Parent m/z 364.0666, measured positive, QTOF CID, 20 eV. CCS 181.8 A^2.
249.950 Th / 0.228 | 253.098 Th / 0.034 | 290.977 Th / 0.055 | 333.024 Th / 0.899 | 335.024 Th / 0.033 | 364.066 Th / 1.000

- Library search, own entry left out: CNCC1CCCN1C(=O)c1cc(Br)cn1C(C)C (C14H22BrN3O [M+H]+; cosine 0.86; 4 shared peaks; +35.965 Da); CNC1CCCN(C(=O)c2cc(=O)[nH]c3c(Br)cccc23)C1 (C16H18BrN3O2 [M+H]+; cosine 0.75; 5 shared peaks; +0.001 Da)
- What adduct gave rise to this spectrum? [M+H]+
- Exact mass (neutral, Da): 363.0582
- Molecular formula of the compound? C16H18BrN3O2
- What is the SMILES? CNC1CCCN(C(=O)c2cc(O)nc3ccc(Br)cc23)C1
- Best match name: 6-bromo-4-[3-(methylamino)piperidine-1-carbonyl]quinolin-2-ol
